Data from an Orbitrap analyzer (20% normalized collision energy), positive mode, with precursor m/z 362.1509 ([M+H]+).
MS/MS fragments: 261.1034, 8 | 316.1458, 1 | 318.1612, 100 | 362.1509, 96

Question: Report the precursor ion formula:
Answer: C18H21FN3O4+
Question: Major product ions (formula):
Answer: 318.1612 C17H21FN3O2+, 261.1034 C14H14FN2O2+
Question: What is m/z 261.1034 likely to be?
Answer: C14H14FN2O2+
Question: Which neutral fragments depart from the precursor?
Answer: CO2 (carbon dioxide) to 318.1612
Question: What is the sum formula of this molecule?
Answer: C18H20FN3O4
Question: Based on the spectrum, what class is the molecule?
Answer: Quinolines and derivatives / Quinoline carboxylic acids
Question: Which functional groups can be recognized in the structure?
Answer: carboxylic acid, tertiary amine, aniline nitrogen, benzene ring, pyridine, piperazine, aryl fluoride
Question: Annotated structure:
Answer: CC1COc2c(N3CCN(C)CC3)c(F)cc3c(=O)c(C(=O)O)cn1c23
Question: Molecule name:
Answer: Levofloxacin
Question: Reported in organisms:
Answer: Streptomyces hygroscopicus
